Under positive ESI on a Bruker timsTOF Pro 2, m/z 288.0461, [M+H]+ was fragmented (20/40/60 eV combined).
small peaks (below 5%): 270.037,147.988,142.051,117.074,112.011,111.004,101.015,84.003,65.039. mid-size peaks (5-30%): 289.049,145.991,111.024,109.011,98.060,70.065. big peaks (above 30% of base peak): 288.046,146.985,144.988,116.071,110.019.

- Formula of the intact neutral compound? C12H14ClNO3S
- Structure, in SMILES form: CC(C(=O)N1CCC(C(=O)O)C1)c1ccc(Cl)s1
- Identify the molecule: 1-[2-(5-chlorothiophen-2-yl)propanoyl]pyrrolidine-3-carboxylic acid
